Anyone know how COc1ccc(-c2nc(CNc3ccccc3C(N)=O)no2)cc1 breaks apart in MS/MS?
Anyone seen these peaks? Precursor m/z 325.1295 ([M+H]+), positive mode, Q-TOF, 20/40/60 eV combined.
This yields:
DOMINANT [over 30%]: [77.039 [C6H5+]	132.045 [C8H6NO+]	135.044	308.104 [C17H14N3O3+]]
INTERMEDIATE [5 to 30%]: [104.049 [C7H6N+]	105.034 [C7H5O+]	107.050 [C7H7O+]	149.071 [C8H9N2O+]]
Ion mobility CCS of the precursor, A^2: 173.2
